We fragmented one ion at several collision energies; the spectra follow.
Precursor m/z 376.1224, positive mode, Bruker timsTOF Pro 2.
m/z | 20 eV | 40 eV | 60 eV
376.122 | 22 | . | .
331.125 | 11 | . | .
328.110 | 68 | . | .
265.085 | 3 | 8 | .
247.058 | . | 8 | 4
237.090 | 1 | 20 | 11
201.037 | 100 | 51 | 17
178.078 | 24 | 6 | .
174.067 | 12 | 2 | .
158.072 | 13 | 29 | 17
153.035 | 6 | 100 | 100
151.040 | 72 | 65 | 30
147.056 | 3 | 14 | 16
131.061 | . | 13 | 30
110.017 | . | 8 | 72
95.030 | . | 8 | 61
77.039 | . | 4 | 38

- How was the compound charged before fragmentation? [M+H]+
- Annotate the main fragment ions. 201.037 C9H7F2O3+, 151.040 C8H7O3+, 77.039 C6H5+
- Top-ranked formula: C17H15F2N5O3
- Structure, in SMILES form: COc1ccc(C(=O)Nc2cc(-n3cnnn3)ccc2C)c(OC(F)F)c1
